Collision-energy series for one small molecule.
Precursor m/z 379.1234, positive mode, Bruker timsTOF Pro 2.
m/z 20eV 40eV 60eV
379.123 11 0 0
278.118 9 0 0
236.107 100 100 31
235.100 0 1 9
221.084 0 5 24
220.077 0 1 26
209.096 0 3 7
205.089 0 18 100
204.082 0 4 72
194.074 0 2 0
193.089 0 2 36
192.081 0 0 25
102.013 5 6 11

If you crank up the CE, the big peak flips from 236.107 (C16H14NO+) to 205.089 (C15H11N+).
Ion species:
[M+H]+
Which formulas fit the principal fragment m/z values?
236.107 C16H14NO+; 220.077 C15H10NO+; 205.089 C15H11N+; 204.082 C15H10N+; 193.089 C14H11N+; 192.081 C14H10N+; 102.013 C2H4N3S+
Give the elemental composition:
C20H18N4O2S
Candidate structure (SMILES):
COc1ccc(-c2[nH]c3ccccc3c2CCC(=O)Nc2nncs2)cc1
